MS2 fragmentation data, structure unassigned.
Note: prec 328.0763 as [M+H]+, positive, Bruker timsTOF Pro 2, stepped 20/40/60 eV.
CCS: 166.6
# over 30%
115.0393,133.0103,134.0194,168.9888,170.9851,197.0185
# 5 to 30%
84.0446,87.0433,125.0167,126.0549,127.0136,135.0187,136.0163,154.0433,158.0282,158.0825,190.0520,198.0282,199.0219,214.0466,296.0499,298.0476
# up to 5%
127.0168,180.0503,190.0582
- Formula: C15H18ClNO3S
- Structure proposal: COC(=O)CCC(=O)N1CCSCC1c1ccc(Cl)cc1
